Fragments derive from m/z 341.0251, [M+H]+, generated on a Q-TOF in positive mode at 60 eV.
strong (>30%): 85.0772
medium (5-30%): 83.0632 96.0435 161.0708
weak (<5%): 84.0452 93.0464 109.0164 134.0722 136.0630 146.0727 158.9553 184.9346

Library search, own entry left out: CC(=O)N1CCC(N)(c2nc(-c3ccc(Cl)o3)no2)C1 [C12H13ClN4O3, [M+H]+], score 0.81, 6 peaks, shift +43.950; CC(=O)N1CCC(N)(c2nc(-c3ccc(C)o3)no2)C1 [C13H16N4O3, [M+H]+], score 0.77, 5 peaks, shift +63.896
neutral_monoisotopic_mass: 340.0171
Composition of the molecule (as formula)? C12H13BrN4O3
Deduced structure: CC(=O)N1CCC(N)(c2nc(-c3ccc(Br)o3)no2)C1
